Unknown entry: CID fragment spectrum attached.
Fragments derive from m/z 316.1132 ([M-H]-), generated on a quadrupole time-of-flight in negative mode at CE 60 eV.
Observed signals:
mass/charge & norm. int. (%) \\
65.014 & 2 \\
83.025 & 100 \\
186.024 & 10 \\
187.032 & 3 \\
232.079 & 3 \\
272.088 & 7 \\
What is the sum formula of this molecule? C16H19N3O2S
Which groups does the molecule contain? amide; benzene ring; thiazole
Report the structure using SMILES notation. s1cc(-c2ccc(CCCNC(C)=O)cc2)nc1NC(C)=O
